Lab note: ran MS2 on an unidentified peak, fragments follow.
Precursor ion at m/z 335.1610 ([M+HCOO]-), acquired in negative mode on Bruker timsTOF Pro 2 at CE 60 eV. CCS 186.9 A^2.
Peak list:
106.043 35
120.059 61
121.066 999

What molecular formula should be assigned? C16H22N2O3
Identify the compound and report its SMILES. C1(C(=O)NCCOc2cc(C)cc(C)c2)CC(=O)N(C)C1
Compound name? N-[2-(3,5-dimethylphenoxy)ethyl]-1-methyl-5-oxopyrrolidine-3-carboxamide
